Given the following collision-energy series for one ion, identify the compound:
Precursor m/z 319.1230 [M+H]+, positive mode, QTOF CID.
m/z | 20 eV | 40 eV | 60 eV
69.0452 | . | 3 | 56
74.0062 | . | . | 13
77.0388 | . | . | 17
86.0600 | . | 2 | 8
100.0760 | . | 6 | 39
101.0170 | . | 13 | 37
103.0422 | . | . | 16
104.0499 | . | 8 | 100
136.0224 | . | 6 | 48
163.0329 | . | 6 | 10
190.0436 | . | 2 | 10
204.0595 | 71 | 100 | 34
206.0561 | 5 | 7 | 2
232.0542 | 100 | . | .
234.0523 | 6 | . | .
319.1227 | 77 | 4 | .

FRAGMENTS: 232.0542 C11H10N3OS+, 204.0595 C10H10N3S+, 163.0329 C8H7N2S+, 100.0760 C5H10NO+, 77.0388 C6H5+, 69.0452 C3H5N2+
FORMULA: C15H18N4O2S
SMILES: c1ccccc1-c1nsc(N(C)CC(=O)N2CCOCC2)n1
